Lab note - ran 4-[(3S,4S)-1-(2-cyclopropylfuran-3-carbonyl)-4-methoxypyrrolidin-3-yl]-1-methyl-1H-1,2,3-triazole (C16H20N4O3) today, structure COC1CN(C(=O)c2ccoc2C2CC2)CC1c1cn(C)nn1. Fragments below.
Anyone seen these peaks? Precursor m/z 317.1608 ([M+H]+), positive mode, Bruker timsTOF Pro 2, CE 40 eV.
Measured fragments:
        m/z Rel. Int. %  Annotation
-----------------------------------
    77.0388          28       C6H5+
    79.0543          36       C6H7+
   107.0497         100      C7H7O+
   135.0446          38     C8H7O2+
   270.0839           3
